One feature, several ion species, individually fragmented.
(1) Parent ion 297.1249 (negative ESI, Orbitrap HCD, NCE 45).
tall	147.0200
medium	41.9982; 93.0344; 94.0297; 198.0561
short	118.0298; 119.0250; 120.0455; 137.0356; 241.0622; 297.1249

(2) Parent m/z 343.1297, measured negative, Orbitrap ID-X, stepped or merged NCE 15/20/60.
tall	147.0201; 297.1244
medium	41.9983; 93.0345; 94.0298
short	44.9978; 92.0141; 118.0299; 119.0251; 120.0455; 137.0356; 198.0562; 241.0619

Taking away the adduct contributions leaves 298.1322 from 297.1249 as [M-H]-; 298.1315 from 343.1297 as [M+HCOO]-.
Top-ranked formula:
C17H18N2O3
Label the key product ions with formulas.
from the [M+HCOO]- precursor, 297.1244 C17H17N2O3-, 147.0201 C7H3N2O2-, 94.0298 C5H4NO-, 93.0345 C6H5O-, 41.9983 CNO-
Output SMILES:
CC1(C)CC(NC(=O)c2cc[nH]c(=O)c2)c2ccccc2O1
